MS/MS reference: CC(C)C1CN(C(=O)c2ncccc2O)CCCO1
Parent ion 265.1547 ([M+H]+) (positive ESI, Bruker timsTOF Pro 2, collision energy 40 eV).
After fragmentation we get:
Abundant, >30%: 94.029, 122.024
Less abundant, 5-30%: 144.138, 151.051, 121.040, 126.128
Low abundance, <5%: 84.082, 112.040
Ion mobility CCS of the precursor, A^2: 157.6
